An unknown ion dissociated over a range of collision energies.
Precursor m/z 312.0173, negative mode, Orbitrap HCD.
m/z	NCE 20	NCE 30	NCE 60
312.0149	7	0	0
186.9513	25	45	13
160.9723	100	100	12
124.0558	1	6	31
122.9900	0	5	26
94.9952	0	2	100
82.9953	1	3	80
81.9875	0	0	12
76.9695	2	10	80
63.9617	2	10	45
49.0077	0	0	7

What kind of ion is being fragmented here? [M-H]-
Main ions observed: 186.9513 C6H3O3S2-; 124.0558 C7H7FN-; 82.9953 C4H3S-; 81.9875 C4H2S-; 76.9695 CHO2S-; 63.9617 O2S-
Chemical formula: C13H12FNO3S2
Enter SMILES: Cc1ccc(F)cc1NC(=O)CS(=O)(=O)c1cccs1
